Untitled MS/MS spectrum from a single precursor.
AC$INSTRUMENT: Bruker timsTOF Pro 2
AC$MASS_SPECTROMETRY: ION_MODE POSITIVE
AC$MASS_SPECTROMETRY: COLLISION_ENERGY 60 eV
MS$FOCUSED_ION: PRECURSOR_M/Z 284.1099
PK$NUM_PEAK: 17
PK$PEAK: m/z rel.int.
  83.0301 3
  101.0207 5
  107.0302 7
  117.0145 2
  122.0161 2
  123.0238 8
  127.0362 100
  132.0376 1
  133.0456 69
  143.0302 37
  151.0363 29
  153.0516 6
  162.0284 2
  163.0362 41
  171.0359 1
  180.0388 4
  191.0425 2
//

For [M+H]+ the neutral molecule weighs 284.1099 - 1.0073 = 283.1026.
Elemental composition C14H15F2NO3 (+2.2 ppm, RDBE 7), picked from 25 formulas within 10 ppm.
Taking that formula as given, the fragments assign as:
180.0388 C10H6F2O+, loss of C4H10NO2
163.0362 C10H5F2+, loss of C4H11NO3
153.0516 C9H7F2+, loss of C5H9NO3
151.0363 C9H5F2+, loss of C5H11NO3
127.0362 C7H5F2+, loss of C7H11NO3
Product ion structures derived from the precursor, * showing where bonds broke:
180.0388 *C(=O)C1CC1c1ccc(F)cc1F
153.0516 *C1CC1c1ccc(F)cc1F
151.0363 *C1CC1c1ccc(F)cc1F
127.0362 *C(*)c1ccc(F)cc1F
Conclusion: 2-{1-[2-(2,4-difluorophenyl)cyclopropyl]-N-methylformamido}propanoic acid, C14H15F2NO3, CC(C(=O)O)N(C)C(=O)C1CC1c1ccc(F)cc1F.
